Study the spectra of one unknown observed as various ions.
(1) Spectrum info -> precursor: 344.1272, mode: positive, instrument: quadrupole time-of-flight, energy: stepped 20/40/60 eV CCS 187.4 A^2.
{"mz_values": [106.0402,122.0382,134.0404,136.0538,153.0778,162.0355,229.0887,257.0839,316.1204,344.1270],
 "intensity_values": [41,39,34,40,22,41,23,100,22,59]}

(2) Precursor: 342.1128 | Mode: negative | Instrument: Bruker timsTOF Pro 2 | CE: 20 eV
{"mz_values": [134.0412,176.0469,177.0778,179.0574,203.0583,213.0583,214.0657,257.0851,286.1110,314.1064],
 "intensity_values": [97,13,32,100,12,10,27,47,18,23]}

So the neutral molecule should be 343.1199 from 344.1272 as [M+H]+; 343.1201 from 342.1128 as [M-H]-.
formula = C15H14FN7O2
fragments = from the [M+H]+ precursor, 106.0402 C5H4N3+
smiles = CNC(=O)Cn1cc(NC(=O)c2cn(-c3ccc(F)cc3)nn2)cn1
name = 1-(4-fluorophenyl)-N-{1-[(methylcarbamoyl)methyl]-1H-pyrazol-4-yl}-1H-1,2,3-triazole-4-carboxamide
